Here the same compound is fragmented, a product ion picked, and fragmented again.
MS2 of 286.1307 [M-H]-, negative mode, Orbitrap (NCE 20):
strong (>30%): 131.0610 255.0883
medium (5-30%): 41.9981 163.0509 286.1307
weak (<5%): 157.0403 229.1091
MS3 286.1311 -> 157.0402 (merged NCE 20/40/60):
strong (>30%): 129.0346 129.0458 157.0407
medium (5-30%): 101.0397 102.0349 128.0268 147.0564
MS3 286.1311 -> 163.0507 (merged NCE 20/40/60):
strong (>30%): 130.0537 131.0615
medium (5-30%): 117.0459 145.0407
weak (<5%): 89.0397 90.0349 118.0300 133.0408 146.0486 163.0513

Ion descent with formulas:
C14H16N5O2- -(C5H11N3O)-> C9H5N2O-
formula: C14H17N5O2
smiles: CNC(=O)NC1CN(C(=O)Cc2ccc3cn[nH]c3c2)C1
